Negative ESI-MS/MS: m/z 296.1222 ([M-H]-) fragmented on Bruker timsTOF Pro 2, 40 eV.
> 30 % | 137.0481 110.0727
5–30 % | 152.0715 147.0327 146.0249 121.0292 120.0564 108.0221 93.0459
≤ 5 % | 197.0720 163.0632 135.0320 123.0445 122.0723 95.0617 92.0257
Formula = C14H17F2N3O2
Groups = methoxy, secondary amine, benzene ring, imidazole
Smiles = c1(CNC(C)c2ncc[nH]2)cc(OC)ccc1OC(F)F
